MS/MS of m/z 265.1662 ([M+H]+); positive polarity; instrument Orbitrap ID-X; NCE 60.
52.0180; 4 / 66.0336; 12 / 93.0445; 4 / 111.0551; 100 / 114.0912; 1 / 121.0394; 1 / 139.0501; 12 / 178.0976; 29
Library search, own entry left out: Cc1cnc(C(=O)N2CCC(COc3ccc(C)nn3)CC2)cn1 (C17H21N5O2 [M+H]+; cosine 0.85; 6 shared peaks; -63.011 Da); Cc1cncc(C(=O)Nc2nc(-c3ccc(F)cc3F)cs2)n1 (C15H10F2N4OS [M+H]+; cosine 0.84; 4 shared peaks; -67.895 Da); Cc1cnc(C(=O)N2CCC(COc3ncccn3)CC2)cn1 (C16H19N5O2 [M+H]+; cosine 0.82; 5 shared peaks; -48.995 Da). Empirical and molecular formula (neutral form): C13H20N4O2. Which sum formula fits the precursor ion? C13H21N4O2+. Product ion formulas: 178.0976 C9H12N3O+, 111.0551 C5H7N2O+, 66.0336 C4H4N+. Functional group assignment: amide, tertiary amine, morpholine. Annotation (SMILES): Cc1cnc(C(=O)N(C)CCN2CCOCC2)cn1.
